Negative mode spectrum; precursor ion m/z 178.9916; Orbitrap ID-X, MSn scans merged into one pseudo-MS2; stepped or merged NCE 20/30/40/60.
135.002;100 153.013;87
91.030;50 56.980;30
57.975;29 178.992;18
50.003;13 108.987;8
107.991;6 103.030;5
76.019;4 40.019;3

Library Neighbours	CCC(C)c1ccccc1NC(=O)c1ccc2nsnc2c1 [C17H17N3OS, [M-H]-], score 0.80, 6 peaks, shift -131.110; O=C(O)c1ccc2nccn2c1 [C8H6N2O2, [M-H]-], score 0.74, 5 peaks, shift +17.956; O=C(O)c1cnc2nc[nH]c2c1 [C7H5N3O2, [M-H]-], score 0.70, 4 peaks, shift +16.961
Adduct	[M-H]-
Formula	C7H4N2O2S
Groups	carboxylic acid; benzene ring
Smiles	O=C(O)c1ccc2nsnc2c1
